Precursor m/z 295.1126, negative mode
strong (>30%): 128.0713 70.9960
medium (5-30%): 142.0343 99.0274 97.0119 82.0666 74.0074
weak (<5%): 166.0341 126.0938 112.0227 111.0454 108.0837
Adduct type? [M-H]-
Candidate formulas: C14H20N2O3S (+1.4 ppm), C11H18F2N2O5 (+5.1 ppm), C10H20N2O8 (-7.1 ppm); 34 CHNOPSFCl formulas within 10 ppm
What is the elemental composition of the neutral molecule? C14H20N2O3S
Main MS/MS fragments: 166.0341 C8H8NOS-, 128.0713 C6H10NO2-, 126.0938 C7H12NO-, 97.0119 C5H5S-, 82.0666 C5H8N-
Deduced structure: c1(CCCC(=O)NC2CCC(C(=O)O)C2)csc(C)n1
Instrument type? Bruker timsTOF Pro 2
CE: 60 eV
CCS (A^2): 173.2
